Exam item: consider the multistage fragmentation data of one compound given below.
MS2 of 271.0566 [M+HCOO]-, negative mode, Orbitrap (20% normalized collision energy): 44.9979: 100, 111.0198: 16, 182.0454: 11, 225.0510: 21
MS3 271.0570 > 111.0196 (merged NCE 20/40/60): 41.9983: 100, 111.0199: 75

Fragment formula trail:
C10H11N2O7- -(C6H8O5)-> C4H3N2O2-
Question: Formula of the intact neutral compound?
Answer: C9H10N2O5
Question: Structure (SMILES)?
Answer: O=c1ccn2c(n1)OC1C(O)C(CO)OC12
Question: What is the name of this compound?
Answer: (6S)-5-hydroxy-4-(hydroxymethyl)-3,7-dioxa-1,9-diazatricyclo(6.4.0.02,6)dodeca-8,11-dien-10-one
